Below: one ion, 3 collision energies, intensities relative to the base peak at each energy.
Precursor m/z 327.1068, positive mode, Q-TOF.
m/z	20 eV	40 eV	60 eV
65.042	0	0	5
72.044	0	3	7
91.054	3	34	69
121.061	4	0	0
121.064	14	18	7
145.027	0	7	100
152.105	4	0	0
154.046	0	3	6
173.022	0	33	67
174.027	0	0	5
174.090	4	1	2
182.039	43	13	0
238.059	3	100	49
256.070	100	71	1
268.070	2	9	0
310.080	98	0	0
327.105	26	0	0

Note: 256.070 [C11H9F3N3O+] is the top peak at low CE, replaced by 145.027 [C7H4F3+] once the energy is high.
- Note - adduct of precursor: [M+H]+
- Identify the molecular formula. C14H13F3N4O2
- Connectivity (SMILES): NC(=O)CCn1ccc(NC(=O)c2ccc(C(F)(F)F)cc2)n1
